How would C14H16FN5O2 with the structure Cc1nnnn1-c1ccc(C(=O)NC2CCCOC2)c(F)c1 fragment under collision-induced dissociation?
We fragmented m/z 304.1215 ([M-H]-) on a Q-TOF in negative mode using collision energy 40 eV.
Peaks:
88.0197;80
114.0228;143
114.0341;23
129.0463;1000
134.0401;45 <C8H5FN->
148.0440;213
149.0516;100
177.0586;238 <C8H6FN4->
Collision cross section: 176.8
